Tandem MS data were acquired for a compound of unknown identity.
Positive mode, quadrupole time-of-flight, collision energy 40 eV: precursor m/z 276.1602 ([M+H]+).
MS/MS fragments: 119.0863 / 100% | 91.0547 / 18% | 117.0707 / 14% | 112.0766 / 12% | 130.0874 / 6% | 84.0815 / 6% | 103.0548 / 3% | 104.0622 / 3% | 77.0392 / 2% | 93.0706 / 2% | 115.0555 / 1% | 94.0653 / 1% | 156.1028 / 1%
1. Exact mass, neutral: 275.1521
2. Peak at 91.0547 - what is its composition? C7H7+
3. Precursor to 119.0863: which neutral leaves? C7H11NO3
4. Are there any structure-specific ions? 91.0547 = benzyl/tropylium; 84.0815 = tetrahydropyridinium (piperidine type)
5. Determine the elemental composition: C16H21NO3
6. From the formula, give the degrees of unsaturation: 7
7. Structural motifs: carboxylic acid, amide, benzene ring, piperidine
8. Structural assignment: Cc1cccc(C(C)C(=O)N2CCC(C(=O)O)CC2)c1
